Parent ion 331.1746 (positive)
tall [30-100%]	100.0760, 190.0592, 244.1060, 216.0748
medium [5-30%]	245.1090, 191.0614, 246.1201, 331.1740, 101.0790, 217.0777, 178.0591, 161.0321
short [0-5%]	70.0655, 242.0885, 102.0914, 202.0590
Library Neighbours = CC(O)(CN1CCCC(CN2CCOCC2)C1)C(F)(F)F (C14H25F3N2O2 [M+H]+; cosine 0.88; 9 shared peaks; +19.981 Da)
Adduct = [M+H]+
Formula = C15H21F3N4O
Precursor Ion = C15H22F3N4O+
Fragments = 246.1201 C11H15F3N3+, 244.1060 C11H13F3N3+, 216.0748 C9H9F3N3+, 190.0592 C7H7F3N3+, 100.0760 C5H10NO+
Diagnostic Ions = 100.0760 = methylene-morpholinium; 70.0655 = pyrrolinium (proline/pyrrolidine immonium)
Groups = tertiary amine, morpholine, pyrrolidine, pyrimidine, trifluoromethyl
Smiles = Cc1cc(C(F)(F)F)nc(N2CCC(CN3CCOCC3)C2)n1
Name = 4-({1-[4-methyl-6-(trifluoromethyl)pyrimidin-2-yl]pyrrolidin-3-yl}methyl)morpholine
Instrument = Bruker timsTOF Pro 2
Collision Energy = 40 eV
Ccs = 167.7
